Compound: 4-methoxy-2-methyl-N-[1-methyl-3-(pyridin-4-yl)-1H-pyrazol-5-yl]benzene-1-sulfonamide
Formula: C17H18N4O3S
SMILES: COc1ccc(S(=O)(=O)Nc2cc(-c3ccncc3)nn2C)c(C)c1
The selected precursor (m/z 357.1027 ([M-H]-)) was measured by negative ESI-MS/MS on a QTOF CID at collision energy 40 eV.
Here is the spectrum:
idx	MZ	Intensity	assignment
1	106.0432	27
2	122.0375	35
3	143.0484	13
4	144.0553	27	C8H6N3-
5	145.0547	15
6	158.0600	25
7	159.0569	80
8	170.0043	27
9	172.0760	18
10	223.0881	11
11	262.0992	18
12	263.0953	46
13	277.1102	25
14	278.1180	100
15	342.0796	18	C16H14N4O3S-
16	357.1034	37	C17H17N4O3S-
CCS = 186.5
